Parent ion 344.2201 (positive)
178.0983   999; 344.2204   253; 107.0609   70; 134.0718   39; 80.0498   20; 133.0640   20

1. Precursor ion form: [M+H]+
2. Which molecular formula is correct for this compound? C17H25N7O
3. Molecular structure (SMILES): CCc1nc2n(n1)CC(NCc1cnc(N3CCOCC3)nc1)CC2
4. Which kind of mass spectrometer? Bruker timsTOF Pro 2
5. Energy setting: 20/40/60 eV combined
6. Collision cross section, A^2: 183.9
